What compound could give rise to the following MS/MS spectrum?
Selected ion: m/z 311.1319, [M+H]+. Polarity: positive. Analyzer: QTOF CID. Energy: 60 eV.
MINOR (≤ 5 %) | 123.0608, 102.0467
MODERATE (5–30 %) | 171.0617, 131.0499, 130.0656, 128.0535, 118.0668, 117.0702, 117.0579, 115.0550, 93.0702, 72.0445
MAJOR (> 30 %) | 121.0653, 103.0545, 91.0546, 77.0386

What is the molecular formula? C14H16F2N4O2
Assigned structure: CC(NC(=O)CCn1cncn1)c1cccc(OC(F)F)c1
